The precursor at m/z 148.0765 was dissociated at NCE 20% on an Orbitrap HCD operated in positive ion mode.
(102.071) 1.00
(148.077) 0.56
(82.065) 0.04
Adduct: [M+H]+
Neutral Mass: 147.0696
Formula: C6H10FNO2
Groups: carboxylic acid; tertiary amine; pyrrolidine
Smiles: CN1CC(F)CC1C(=O)O
